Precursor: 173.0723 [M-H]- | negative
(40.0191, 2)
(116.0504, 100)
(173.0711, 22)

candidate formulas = C10H10N2O (+1.5 ppm)
formula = C10H10N2O
precursor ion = C10H9N2O-
fragments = 116.0504 C8H6N-
np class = Alkaloids; Tryptophan alkaloids; Simple indole alkaloids
smiles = CNC(=O)c1cc2ccccc2[nH]1
name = N-methyl-1H-indole-2-carboxamide
instrument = Orbitrap ID-X, MSn scans merged into one pseudo-MS2
collision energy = stepped or merged NCE 20/30/40/45/60
